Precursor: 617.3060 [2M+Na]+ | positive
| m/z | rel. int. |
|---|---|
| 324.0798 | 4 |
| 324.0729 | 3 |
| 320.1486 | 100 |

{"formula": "C16H19N5O", "instrument": "Bruker timsTOF Pro 2", "collision_energy": "stepped 20/40/60 eV", "ccs": "235.0"}
